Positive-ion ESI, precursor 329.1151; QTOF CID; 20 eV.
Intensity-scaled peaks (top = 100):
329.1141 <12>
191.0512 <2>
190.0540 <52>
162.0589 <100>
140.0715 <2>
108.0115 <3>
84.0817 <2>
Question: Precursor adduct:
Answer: [M+H]+
Question: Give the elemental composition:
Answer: C12H19F3N2O3S
Question: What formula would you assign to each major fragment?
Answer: 190.0540 C7H12NO3S+; 162.0589 C6H12NO2S+
Question: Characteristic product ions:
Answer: 84.0817 = tetrahydropyridinium (piperidine type)
Question: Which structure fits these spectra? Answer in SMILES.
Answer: CS(=O)(=O)N1CCC(C(=O)NC2(C(F)(F)F)CCC2)CC1
Question: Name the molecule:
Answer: 1-methanesulfonyl-N-[1-(trifluoromethyl)cyclobutyl]piperidine-4-carboxamide
